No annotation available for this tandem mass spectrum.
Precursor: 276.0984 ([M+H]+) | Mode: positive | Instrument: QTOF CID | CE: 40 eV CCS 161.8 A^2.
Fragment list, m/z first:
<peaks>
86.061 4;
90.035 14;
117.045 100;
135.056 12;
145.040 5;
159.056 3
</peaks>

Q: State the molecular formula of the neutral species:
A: C13H13N3O4
Q: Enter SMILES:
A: Cc1nc(C(=O)N2CCOCC2C(=O)O)ccc1C#N
